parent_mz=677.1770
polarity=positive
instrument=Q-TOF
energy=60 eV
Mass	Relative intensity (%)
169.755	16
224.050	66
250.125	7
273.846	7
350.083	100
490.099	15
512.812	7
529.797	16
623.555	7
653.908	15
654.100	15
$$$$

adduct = [2M+Na]+
neutral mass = 327.0943
formula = C13H12F3N5O2
